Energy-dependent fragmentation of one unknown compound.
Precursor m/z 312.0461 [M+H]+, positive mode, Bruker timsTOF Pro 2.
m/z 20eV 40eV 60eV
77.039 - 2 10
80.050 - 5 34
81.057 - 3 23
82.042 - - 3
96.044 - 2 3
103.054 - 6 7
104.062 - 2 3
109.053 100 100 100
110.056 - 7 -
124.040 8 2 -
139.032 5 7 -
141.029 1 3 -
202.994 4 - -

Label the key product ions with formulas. 109.053 C6H7NO+, 81.057 C5H7N+, 80.050 C5H6N+
Formula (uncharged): C14H14ClNO3S
What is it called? 4-chloro-N-(3-hydroxyphenyl)-2,5-dimethylbenzene-1-sulfonamide
Give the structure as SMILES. Cc1cc(S(=O)(=O)Nc2cccc(O)c2)c(C)cc1Cl
